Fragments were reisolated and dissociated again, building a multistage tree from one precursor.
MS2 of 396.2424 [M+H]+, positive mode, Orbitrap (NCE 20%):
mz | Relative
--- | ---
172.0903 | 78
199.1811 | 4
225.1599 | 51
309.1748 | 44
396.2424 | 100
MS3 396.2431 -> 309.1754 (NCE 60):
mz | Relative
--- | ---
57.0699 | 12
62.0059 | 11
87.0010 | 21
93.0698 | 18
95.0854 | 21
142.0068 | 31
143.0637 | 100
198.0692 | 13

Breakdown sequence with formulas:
C19H34N5O2S+ -(C4H9NO)-> C15H25N4OS+
Formula: C19H33N5O2S
Smiles: CC(C)(C)c1nnc(CNC(=O)NCC2(N3CCOCC3)CCCCC2)s1
